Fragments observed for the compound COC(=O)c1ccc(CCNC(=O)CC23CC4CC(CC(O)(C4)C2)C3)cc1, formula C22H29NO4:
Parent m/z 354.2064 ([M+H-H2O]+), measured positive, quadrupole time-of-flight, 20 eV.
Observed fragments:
93.070 7 = C7H9+
131.050 14 = C9H7O+
133.102 20 = C10H13+
147.117 6 = C11H15+
148.077 6 = C9H10NO+
149.133 17 = C11H17+
163.076 6 = C10H11O2+
175.113 9 = C12H15O+
180.103 13 = C10H14NO2+
206.082 10 = C11H12NO3+
230.118 6 = C14H16NO2+
262.143 4 = C15H20NO3+
266.118 19
298.143 5 = C18H20NO3+
322.180 17 = C21H24NO2+
354.207 100 = C22H28NO3+
Ion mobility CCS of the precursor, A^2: 185.5
